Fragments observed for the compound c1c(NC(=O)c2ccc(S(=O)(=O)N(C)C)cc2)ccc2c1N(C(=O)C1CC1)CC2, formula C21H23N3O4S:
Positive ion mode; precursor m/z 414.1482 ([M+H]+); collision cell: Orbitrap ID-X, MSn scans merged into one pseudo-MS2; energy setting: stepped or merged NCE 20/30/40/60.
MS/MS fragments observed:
over 30%: 69.033,136.076,237.102,346.122,414.148
5 to 30%: 76.031,104.026,105.033,118.065,148.076,212.038,219.092,305.129
up to 5%: 134.060,238.110,328.111
